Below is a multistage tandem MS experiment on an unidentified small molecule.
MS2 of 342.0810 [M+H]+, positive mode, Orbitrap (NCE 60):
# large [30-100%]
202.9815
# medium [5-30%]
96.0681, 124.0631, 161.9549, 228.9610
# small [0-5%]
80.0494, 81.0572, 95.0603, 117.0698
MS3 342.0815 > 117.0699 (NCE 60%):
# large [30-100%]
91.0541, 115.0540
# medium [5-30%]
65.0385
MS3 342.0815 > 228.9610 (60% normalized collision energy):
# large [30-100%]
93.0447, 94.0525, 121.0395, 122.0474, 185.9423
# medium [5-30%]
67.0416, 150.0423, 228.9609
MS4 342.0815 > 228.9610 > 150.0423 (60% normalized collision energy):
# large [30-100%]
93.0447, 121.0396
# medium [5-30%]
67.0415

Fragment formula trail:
C14H21BrN3O2+ -(C7H15N)-> C7H6BrN2O2+ -(Br)-> C7H6N2O2+
formula: C14H20BrN3O2
smiles: CC(C)C1(CNC(=O)Nc2cc(=O)n(C)cc2Br)CC1
name: 1-(5-bromo-1-methyl-2-oxo-1,2-dihydropyridin-4-yl)-3-{[1-(propan-2-yl)cyclopropyl]methyl}urea
